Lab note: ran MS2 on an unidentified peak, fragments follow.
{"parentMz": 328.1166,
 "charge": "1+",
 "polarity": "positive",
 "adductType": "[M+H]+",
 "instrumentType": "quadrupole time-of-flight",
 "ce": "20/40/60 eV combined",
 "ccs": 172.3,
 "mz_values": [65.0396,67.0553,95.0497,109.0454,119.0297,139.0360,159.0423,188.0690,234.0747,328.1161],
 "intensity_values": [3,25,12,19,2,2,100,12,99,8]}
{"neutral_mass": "327.1082", "precursor_ion": "C16H17F3NO3+", "fragments": "234.0747 C10H11F3NO2+, 188.0690 C9H9F3N+, 159.0423 C8H6F3+, 109.0454 C7H6F+, 67.0553 C5H7+", "formula": "C16H16F3NO3", "rdbe": "8", "groups": "carboxylic acid; amide; benzene ring; trifluoromethyl", "smiles": "FC(F)(F)c1ccc(CN(CC(=O)O)C(=O)C2CC=CC2)cc1"}
